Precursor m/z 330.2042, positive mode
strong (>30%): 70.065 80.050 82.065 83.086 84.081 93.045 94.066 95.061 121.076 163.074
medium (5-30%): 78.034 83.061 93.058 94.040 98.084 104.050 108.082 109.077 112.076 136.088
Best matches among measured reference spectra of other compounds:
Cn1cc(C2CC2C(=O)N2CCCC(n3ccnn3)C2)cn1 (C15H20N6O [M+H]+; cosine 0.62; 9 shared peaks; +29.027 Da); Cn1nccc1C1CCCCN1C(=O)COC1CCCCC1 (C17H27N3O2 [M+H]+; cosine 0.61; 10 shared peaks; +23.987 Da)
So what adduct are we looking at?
[M+H]+
Formulas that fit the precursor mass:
C16H23N7O (+1.6 ppm), C11H23F4N7 (+5.5 ppm), C18H32ClNS (+7.7 ppm), C13H27N7OS (-8.7 ppm), C9H28N7O4P (+8.8 ppm); 23 CHNOPSFCl formulas within 10 ppm
Based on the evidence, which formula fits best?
C16H23N7O
Ring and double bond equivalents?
9
Proposed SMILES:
O=C(CC1CCCC1)N1CCCN(c2ccc3nnnn3n2)CC1
Instrument:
Bruker timsTOF Pro 2
CE:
60 eV
Collision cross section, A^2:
175.1
